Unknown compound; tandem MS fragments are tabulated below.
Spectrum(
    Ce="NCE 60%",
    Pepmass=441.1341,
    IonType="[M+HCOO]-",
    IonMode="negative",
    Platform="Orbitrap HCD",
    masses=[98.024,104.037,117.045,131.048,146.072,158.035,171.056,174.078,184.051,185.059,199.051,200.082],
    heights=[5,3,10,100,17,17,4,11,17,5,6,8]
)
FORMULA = C19H20N6O2S
SMILES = Cn1nnnc1-c1cccc(NC(=O)CCC(=O)N2CCc3sccc3C2)c1
